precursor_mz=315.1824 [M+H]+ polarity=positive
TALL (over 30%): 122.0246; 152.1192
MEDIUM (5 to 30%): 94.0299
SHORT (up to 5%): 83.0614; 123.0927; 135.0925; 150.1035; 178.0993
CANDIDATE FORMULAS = C17H22N4O2 (+2.7 ppm), C12H23ClN8 (+5.4 ppm), C12H20F2N8 (-8.8 ppm); 27 CHNOPSFCl formulas within 10 ppm
FORMULA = C17H22N4O2
GROUPS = amide; pyridine; piperidine; pyrazole
SMILES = c1nc(OC(C)C)ccc1C(=O)N1CCCC(c2ccn[nH]2)C1
INSTRUMENT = Bruker timsTOF Pro 2
COLLISION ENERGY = 40 eV
CCS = 180.1
